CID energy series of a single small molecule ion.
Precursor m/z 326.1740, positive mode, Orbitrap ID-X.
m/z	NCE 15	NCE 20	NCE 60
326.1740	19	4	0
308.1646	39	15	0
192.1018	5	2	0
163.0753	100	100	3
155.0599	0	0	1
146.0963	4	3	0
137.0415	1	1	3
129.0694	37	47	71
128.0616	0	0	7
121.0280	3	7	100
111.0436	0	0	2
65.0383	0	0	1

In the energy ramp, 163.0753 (C10H11O2+) starts as the base peak and 121.0280 (C7H5O2+) ends as it.
adduct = [M+H]+
fragments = 308.1646 C20H22NO2+, 163.0753 C10H11O2+, 129.0694 C10H9+, 121.0280 C7H5O2+
formula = C20H23NO3
smiles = CC(C)Oc1ccc(C(=O)NCC2(O)Cc3ccccc3C2)cc1
